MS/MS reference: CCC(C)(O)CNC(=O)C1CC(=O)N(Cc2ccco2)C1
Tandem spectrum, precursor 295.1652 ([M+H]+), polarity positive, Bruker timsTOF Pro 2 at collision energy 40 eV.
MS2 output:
81.0343 [100] 86.0969 [2] 96.0445 [4] 100.0395 [2] 112.0394 [32] 120.0789 [2] 124.0385 [2] 141.0669 [12] 141.0704 [2] 152.1080 [2] 153.0663 [2] 153.0697 [2] 180.0993 [4] 209.1271 [2]
CCS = 164.6
